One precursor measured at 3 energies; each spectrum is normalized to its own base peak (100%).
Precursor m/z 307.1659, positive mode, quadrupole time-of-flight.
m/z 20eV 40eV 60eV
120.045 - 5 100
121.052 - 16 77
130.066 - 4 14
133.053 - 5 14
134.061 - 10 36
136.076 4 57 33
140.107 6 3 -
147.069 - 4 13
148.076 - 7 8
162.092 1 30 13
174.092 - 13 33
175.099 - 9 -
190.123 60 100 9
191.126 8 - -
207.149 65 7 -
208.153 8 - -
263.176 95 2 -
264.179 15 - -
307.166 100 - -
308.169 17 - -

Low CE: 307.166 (C16H23N2O4+) most intense. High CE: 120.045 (C7H6NO+) most intense.
Ionized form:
[M+H]+
Neutral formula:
C16H22N2O4
Structure, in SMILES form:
COc1ccccc1N1CCC(NC(=O)C(C)C(=O)O)CC1
Compound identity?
2-{[1-(2-methoxyphenyl)piperidin-4-yl]carbamoyl}-2-methylacetic acid
